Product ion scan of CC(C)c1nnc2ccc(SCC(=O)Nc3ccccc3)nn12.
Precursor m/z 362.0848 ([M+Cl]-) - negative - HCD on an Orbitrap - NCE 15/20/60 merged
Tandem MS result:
mz,intensity,formula
95.9906,2,
121.9937,6,
146.0590,4,C7H6N4-
161.0824,59,C8H9N4-
177.0773,2,
181.0635,2,
193.0544,13,
207.0700,31,
252.1245,16,
326.1070,100,C16H16N5OS-
362.0839,8,
